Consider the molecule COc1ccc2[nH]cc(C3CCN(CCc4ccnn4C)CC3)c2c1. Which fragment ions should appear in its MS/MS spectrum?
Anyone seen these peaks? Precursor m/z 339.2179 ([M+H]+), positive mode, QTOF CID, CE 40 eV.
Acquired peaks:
```
70.0660 0.18
109.0766 0.10
160.0760 0.12
169.0888 0.12
172.0763 0.16
185.0844 0.09
186.0917 0.12
200.1074 1.00
212.1069 0.08
214.1232 0.34
228.1265 0.15
243.1496 0.20
```
Ion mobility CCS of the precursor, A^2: 185.7
